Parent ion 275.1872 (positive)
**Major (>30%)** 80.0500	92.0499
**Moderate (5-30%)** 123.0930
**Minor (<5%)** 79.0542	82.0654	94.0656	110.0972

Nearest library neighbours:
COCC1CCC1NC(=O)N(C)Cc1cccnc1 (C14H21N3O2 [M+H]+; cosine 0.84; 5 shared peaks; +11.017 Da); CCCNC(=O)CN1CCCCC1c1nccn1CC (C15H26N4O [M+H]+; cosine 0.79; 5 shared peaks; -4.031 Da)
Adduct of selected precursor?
[M+H]+
What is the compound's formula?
C15H22N4O
Determine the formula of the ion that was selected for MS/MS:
C15H23N4O+
Structure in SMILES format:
CN(Cc1ccccn1)C(=O)NC1CC12CCNCC2
MS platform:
Bruker timsTOF Pro 2
CE:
60 eV
CCS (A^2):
164.5
